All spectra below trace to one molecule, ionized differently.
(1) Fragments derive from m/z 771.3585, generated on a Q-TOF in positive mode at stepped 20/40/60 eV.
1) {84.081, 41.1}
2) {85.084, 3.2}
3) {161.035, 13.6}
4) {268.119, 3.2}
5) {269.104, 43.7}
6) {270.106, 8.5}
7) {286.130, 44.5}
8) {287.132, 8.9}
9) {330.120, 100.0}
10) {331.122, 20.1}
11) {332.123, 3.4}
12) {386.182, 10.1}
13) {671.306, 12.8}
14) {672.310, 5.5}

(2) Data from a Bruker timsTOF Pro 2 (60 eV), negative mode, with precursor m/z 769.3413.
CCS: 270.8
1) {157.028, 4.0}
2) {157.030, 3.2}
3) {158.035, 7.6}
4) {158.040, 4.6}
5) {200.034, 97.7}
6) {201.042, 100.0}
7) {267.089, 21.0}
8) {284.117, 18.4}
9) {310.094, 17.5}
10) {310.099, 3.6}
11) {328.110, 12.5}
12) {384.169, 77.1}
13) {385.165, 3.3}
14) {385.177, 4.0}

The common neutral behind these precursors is 385.1756 from 771.3585 as [2M+H]+; 385.1743 from 769.3413 as [2M-H]-.
Which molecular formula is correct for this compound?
C19H23N5O4
Formula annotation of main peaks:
from the [2M+H]+ precursor, 330.120 C15H16N5O4+; 286.130 C14H16N5O2+; 269.104 C14H13N4O2+; 161.035 C8H5N2O2+; 84.081 C5H10N+
Structure, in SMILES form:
CC(C)(C)OC(=O)NC1(c2noc(-c3cccc4[nH]c(=O)[nH]c34)n2)CCCC1
Q: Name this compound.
tert-butyl N-{1-[5-(2-oxo-2,3-dihydro-1H-1,3-benzodiazol-4-yl)-1,2,4-oxadiazol-3-yl]cyclopentyl}carbamate
